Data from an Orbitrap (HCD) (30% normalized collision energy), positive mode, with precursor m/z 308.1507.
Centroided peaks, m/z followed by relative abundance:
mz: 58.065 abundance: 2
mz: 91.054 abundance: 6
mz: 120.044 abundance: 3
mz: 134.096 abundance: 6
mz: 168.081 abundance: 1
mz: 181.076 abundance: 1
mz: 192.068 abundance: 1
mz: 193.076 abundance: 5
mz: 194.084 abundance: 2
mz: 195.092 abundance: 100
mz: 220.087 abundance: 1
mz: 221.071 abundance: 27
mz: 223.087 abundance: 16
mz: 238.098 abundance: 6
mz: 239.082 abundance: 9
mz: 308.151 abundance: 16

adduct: [M+H]+
formula: C17H17N5O
smiles: CC(C)NC(=O)c1nnn(-c2ccccc2)c1-c1cccnc1
name: 1-PHENYL-N-(PROPAN-2-YL)-5-(PYRIDIN-3-YL)-1H-1,2,3-TRIAZOLE-4-CARBOXAMIDE
